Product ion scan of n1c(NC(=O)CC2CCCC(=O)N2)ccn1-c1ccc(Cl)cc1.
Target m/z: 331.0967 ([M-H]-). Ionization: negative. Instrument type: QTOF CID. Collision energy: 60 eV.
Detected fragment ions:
+++ [> 30 %]	192.0332 [C9H7ClN3-]
++ [5–30 %]	65.0149 [C3HN2-]	93.0341 [C6H5O-]	93.0379	95.0501 [C6H7O-]	96.0451 [C5H6NO-]	128.0521 [C9H6N-]	175.0063 [C9H4ClN2-]
+ [≤ 5 %]	78.0346 [C5H4N-]	114.0339
CCS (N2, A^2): 186.9
